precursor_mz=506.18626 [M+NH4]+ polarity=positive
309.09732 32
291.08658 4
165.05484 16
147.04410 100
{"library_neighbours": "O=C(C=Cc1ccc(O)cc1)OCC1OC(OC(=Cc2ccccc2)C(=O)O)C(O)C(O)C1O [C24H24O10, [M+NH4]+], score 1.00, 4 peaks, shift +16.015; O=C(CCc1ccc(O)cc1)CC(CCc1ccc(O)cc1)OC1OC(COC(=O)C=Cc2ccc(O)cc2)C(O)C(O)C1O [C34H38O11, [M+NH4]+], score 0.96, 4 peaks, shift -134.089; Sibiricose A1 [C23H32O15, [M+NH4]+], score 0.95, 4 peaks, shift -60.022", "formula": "C21H28O13", "class": "Phenylpropanoids and polyketides > Cinnamic acids and derivatives > Hydroxycinnamic acids and derivatives", "smiles": "O=C(C=Cc1ccc(O)cc1)OCC1OC(O)C(OC2OC(CO)C(O)C(O)C2O)C(O)C1O", "instrument": "Orbitrap ID-X", "collision_energy": "20% (normalized)"}
